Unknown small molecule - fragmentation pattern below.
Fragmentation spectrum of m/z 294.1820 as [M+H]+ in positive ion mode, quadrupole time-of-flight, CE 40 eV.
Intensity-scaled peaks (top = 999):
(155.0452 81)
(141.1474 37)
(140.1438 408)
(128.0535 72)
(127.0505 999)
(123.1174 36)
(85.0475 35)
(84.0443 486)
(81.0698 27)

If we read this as [M+H]+, the neutral should be 294.1820 - 1.0073 = 293.1747 Da.
Q: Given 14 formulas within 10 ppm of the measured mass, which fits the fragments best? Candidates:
C15H23N3O3 +2.7 ppm, 93%
C13H28NO4P -3.0 ppm, 90%
C10H24ClN7O +5.6 ppm, 93%
C9H24N7O2P +6.2 ppm, 93%
Result: C15H23N3O3 (+2.7 ppm, RDBE 6). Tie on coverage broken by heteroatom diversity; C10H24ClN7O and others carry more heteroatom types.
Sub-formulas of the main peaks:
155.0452 C6H7N2O3+, loss of C9H17N
140.1438 C9H18N+, loss of C6H6N2O3
127.0505 C5H7N2O2+, loss of C10H17NO
123.1174 C9H15+, loss of C6H9N3O3
84.0443 C4H6NO+, loss of C11H18N2O2
Matched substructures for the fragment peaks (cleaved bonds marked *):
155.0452 *C(=O)CN1CCC(=O)NC1=O
140.1438 *N1CC(C)(C)C2CCCC21
127.0505 *CN1CCC(=O)NC1=O
123.1174 *CC(C)(C)C1CCCC1*
Formula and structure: C15H23N3O3; CC1(C)CN(C(=O)CN2CCC(=O)NC2=O)C2CCCC21
